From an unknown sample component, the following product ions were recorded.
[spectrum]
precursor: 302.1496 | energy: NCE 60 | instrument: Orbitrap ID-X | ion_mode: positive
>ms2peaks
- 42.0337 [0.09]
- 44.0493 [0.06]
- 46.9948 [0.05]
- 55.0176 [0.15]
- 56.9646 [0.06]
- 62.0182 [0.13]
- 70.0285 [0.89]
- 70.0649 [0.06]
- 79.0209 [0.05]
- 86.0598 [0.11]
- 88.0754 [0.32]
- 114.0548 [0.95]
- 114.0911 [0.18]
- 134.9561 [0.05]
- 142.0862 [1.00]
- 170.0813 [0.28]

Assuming [M+H]+, subtracting the adduct gives 302.1496 - 1.0073 = 301.1423 Da for the neutral.
Got 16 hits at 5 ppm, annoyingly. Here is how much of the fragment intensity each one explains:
C16H19N3O3 -1.1 ppm, 92%
C10H20N7O2P +2.4 ppm, 86%
C11H19F4N3O2 +3.3 ppm, 86%
C13H20FN3O4 -4.9 ppm, 92%
Fragment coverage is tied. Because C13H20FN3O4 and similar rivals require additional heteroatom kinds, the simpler C16H19N3O3 is chosen (-1.1 ppm; RDBE 9).
Taking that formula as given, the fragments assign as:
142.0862 C7H12NO2+, loss of C9H8N2O
114.0911 C6H12NO+, loss of C10H8N2O2
114.0548 C5H8NO2+, loss of C11H12N2O
88.0754 C4H10NO+, loss of C12H10N2O2
86.0598 C4H8NO+, loss of C12H12N2O2
70.0649 C4H8N+, loss of C12H12N2O3
70.0285 C3H4NO+, loss of C13H16N2O2
55.0176 C3H3O+, loss of C13H17N3O2
42.0337 C2H4N+, loss of C14H16N2O3
Q: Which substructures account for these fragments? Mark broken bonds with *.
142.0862 *CCC(=O)N1CCOCC1
114.0548 *C(=O)N1CCOCC1
88.0754 *N1CCOCC1
86.0598 *N1CCOCC1
Assigned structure Cc1ccccc1-c1noc(CCC(=O)N2CCOCC2)n1; molecular formula C16H19N3O3.
